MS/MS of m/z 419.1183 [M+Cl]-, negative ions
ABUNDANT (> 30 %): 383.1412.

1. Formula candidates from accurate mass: C12H24N4O10 (-0.9 ppm), C21H21FN2O4 (+0.9 ppm), C17H20N8OS (+2.1 ppm), C20H26ClFO4 (-3.8 ppm); 58 CHNOPSFCl formulas within 5 ppm
2. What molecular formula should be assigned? C21H21FN2O4
3. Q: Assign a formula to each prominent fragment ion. 383.1412 C21H20FN2O4-
4. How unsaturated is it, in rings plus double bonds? 12
5. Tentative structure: O=C(Cc1cccc(C(=O)O)c1)NC1CCN(C(=O)c2ccccc2F)CC1
6. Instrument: Orbitrap ID-X
7. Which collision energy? 15% (normalized)
